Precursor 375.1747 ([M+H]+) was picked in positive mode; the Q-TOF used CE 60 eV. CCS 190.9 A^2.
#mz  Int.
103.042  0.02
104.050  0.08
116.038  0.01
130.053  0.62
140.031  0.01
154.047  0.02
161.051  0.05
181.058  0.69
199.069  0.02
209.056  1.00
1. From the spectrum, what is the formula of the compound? C18H20F2N6O
2. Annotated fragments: 181.058 C9H7F2N2+, 161.051 C9H6FN2+
3. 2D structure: Cn1cnnc1C1CCCN(C(=O)c2ccc3c(c2)nc(C(F)F)n3C)C1
